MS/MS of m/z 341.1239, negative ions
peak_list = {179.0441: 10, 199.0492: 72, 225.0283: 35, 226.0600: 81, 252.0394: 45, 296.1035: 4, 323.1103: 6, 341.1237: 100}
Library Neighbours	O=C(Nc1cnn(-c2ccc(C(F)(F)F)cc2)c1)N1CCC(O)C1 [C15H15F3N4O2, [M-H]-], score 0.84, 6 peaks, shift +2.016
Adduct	[M-H]-
Neutral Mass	342.1304
Candidate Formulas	C18H19FN4S (-0.8 ppm), C15H17F3N4O2 (+2.4 ppm), C13H22N6OS2 (+4.5 ppm), C12H21F3N4O2S (-7.5 ppm); 67 CHNOPSFCl formulas within 10 ppm
Formula	C15H17F3N4O2
Smiles	CC(CO)N(C)C(=O)Nc1cnn(-c2ccc(C(F)(F)F)cc2)c1
Instrument	Bruker timsTOF Pro 2
Collision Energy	20 eV
Ccs	180.8
